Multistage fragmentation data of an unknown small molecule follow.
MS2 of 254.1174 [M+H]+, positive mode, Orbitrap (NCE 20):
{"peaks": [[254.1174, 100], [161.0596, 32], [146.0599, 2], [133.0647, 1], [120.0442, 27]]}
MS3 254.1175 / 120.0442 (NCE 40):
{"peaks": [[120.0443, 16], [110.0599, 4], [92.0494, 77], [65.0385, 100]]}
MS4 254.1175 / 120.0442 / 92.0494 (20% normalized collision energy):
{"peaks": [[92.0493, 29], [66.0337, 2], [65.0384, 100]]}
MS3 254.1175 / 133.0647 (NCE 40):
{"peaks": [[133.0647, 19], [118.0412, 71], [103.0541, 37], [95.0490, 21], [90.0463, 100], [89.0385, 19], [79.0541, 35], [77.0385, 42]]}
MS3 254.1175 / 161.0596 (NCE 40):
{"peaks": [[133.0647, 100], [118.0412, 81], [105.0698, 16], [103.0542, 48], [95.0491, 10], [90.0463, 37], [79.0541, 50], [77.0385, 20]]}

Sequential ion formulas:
C16H16NO2+, minus C9H10O gives C7H6NO+, minus CO gives C6H6N+
C16H16NO2+, minus C7H7NO gives C9H9O+
C16H16NO2+, minus C6H7N gives C10H9O2+
formula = C16H15NO2
smiles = COc1ccc(C=CC(=O)c2ccc(N)cc2)cc1
